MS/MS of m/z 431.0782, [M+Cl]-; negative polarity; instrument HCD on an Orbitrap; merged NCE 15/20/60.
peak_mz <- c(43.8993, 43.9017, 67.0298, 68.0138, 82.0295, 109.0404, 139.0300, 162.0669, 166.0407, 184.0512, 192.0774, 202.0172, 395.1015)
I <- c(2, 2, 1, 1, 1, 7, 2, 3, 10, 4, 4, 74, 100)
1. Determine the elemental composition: C19H17ClN6O2
2. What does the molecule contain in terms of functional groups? amide; ketone; nitrile; benzene ring; pyrazole; aryl chloride
3. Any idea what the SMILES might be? CC(=O)c1cc(C(=O)NC(C)Cn2ccc(-c3ccc(C#N)c(Cl)c3)n2)[nH]n1
